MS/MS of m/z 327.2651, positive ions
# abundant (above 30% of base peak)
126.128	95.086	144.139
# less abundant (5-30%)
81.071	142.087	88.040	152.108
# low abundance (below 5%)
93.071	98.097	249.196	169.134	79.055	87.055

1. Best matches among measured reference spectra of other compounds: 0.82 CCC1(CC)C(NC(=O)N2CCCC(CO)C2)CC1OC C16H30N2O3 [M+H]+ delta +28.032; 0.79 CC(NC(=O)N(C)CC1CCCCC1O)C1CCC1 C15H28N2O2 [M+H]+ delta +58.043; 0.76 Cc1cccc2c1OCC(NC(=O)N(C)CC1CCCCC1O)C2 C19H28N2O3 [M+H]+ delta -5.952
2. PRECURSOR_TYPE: [M+H]+
3. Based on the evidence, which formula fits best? C18H34N2O3
4. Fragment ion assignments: 152.108 C9H14NO+, 144.139 C8H18NO+, 142.087 C7H12NO2+, 126.128 C8H16N+, 98.097 C6H12N+, 95.086 C7H11+, 93.071 C7H9+, 81.071 C6H9+
5. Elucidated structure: CC(C)OC1CCC(NC(=O)N(C)CC2CCCCC2O)CC1
6. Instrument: Bruker timsTOF Pro 2
7. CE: 40 eV
8. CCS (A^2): 185.8
